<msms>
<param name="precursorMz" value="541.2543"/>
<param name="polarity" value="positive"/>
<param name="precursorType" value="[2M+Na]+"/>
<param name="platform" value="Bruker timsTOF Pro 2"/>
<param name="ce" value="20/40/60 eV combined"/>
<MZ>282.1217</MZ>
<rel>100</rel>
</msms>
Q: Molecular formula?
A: C14H17N3O2
